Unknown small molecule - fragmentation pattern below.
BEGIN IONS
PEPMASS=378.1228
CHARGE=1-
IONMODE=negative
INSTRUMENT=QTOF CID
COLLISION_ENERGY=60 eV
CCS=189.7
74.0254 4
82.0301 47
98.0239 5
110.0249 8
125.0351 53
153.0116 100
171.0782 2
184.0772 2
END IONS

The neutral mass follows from [M-H]- as 378.1228 + 1.0073 = 379.1301 Da.
115 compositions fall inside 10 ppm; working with C18H22ClN3O4 (+0.5 ppm; RDBE 9).
How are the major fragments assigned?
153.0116 C8H6ClO-, loss of C10H15N3O3
125.0351 C5H5N2O2-, loss of C13H16ClNO2
110.0249 C5H4NO2-, loss of C13H17ClN2O2
98.0239 C4H4NO2-, loss of C14H17ClN2O2
82.0301 C4H4NO-, loss of C14H17ClN2O3
Fragments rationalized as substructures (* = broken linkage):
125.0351 *CN1CCC(=O)NC1=O
98.0239 *CCC(=O)NC(*)=O
Pretty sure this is CC1(C)COC(c2cccc(Cl)c2)CN1C(=O)CN1CCC(=O)NC1=O - formula checks out as C18H22ClN3O4.
